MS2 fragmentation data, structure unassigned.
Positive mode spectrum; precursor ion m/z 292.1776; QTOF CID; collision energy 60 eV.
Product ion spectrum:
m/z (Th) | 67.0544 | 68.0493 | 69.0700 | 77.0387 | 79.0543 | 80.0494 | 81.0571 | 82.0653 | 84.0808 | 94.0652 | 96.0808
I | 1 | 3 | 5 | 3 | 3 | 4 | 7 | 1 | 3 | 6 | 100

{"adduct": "[M+H]+", "formula": "C14H21N5O2", "name": "3-(2-methoxyethyl)-5-({2-[(1H-pyrazol-1-yl)methyl]pyrrolidin-1-yl}methyl)-1,2,4-oxadiazole", "smiles": "COCCc1noc(CN2CCCC2Cn2cccn2)n1"}
